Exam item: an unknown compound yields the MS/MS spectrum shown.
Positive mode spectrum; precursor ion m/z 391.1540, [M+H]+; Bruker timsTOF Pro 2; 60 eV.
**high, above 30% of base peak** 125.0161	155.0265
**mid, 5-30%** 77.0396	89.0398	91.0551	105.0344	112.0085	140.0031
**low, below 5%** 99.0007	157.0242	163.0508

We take [M+H]+, so the intact neutral weighs 391.1540 - 1.0073 = 390.1467 Da.
133 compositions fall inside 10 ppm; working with C19H23ClN4O3 (+2.2 ppm; RDBE 10).
The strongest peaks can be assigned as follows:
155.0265 C8H8ClO+, loss of C11H16N4O2
125.0161 C7H6Cl+, loss of C12H18N4O3; chlorobenzyl
112.0085 C6H5Cl+, loss of C13H19N4O3
105.0344 C7H5O+, loss of C12H19ClN4O2
91.0551 C7H7+, loss of C12H17ClN4O3; benzyl/tropylium
The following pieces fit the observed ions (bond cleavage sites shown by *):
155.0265 *Cc1ccc(Cl)c(OC)c1
125.0161 *Cc1ccc(Cl)c(*)c1
112.0085 *c1ccc(Cl)c(*)c1
105.0344 *c1ccc(*)c(OC)c1
Structure: COc1cc(CN2CCC3(CC2)Cn2nc(C(N)=O)cc2CO3)ccc1Cl (C19H23ClN4O3).
